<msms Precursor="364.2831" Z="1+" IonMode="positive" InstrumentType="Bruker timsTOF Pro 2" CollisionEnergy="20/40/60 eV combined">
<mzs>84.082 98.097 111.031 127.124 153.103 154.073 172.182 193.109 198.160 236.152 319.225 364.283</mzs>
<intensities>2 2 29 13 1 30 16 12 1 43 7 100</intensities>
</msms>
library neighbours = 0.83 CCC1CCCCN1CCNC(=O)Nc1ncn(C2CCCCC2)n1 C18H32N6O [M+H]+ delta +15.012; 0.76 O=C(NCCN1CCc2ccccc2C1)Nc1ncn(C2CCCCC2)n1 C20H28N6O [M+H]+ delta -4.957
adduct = [M+H]+
candidate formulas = C17H38ClN5O (-1.8 ppm), C20H36F3NO (+2.5 ppm), C18H33N7O (+3.2 ppm), C17H37N3O5 (+6.9 ppm), C20H42ClNS (+8.7 ppm); 13 CHNOPSFCl formulas within 10 ppm
formula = C18H33N7O
fragments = 236.152 C11H18N5O+, 154.073 C5H8N5O+, 111.031 C3H3N4O+
smiles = CN(C)C1CCN(CCNC(=O)Nc2ncn(C3CCCCC3)n2)CC1
